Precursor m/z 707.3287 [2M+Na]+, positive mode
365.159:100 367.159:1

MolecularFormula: C18H22N4O3
Determine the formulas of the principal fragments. 365.159 C18H22N4NaO3+
Instrument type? Bruker timsTOF Pro 2
Energy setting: 40 eV
Collision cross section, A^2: 277.5
